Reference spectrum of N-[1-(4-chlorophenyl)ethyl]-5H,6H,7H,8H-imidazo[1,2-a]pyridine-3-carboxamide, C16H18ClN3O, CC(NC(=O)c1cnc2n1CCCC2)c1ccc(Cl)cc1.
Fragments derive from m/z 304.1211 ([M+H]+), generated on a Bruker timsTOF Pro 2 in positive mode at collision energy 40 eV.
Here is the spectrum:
Dominant (> 30 %): 166.0979 [C8H12N3O+] / 149.0714 [C8H9N2O+] / 123.0918 [C7H11N2+]
Intermediate (5–30 %): 304.1215 [C16H19ClN3O+] / 81.0447 [C4H5N2+]
Minor (≤ 5 %): 139.0310 [C8H8Cl+] / 124.0508 [C5H6N3O+] / 121.0763 [C7H9N2+] / 107.0241 [C5H3N2O+] / 103.0544 [C8H7+] / 94.0651 / 82.0523 [C4H6N2+]
CCS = 178.7
